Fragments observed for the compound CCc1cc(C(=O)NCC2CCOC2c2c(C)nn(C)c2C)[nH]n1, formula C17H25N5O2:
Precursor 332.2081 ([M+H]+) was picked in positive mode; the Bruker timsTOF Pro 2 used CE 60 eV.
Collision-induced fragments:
+++ (30-100%): 123.055
++ (5-30%): 83.050	123.093	135.091	149.108	151.122	181.134	202.077
CCS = 263.1
